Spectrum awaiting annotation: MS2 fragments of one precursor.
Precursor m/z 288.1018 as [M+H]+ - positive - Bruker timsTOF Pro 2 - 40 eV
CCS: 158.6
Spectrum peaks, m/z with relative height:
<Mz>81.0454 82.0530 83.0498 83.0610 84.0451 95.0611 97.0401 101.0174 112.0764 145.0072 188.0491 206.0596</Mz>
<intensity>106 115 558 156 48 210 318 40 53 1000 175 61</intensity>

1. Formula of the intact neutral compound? C11H17N3O4S
2. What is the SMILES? Cn1nccc1S(=O)(=O)N1CCOCC12CCOC2
3. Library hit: 6-[(1-methyl-1H-pyrazol-5-yl)sulfonyl]-2,9-dioxa-6-azaspiro[4.5]decane
